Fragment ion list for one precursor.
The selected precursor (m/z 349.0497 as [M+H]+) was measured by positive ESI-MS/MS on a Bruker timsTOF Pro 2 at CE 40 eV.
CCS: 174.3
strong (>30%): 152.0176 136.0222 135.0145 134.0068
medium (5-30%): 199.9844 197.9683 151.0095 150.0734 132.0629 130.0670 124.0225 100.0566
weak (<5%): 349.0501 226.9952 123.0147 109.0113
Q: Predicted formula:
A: C13H14F2N2O3S2
Q: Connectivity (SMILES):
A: O=S(=O)(c1cnc2ccsc2c1)N1CCC(F)(F)C(CO)C1
